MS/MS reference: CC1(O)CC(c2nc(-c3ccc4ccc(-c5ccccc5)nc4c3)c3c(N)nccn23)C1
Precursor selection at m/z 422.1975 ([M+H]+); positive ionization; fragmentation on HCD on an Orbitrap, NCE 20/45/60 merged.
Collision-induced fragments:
mz:206.0965 intensity:24 ann:C15H12N+; mz:231.0923 intensity:24; mz:233.0827 intensity:21; mz:244.1109 intensity:20; mz:269.1065 intensity:29; mz:270.1038 intensity:21; mz:284.1190 intensity:27; mz:294.1034 intensity:77; mz:309.1162 intensity:23; mz:310.1221 intensity:125; mz:311.1296 intensity:464 ann:C20H15N4+; mz:337.1416 intensity:42; mz:347.1308 intensity:20 ann:C23H15N4+; mz:364.1556 intensity:702 ann:C23H18N5+; mz:372.1370 intensity:23 ann:C25H16N4+; mz:387.1607 intensity:69 ann:C26H19N4+; mz:388.1553 intensity:21 ann:C25H18N5+; mz:404.1873 intensity:281 ann:C26H22N5+; mz:422.1977 intensity:999 ann:C26H24N5O+
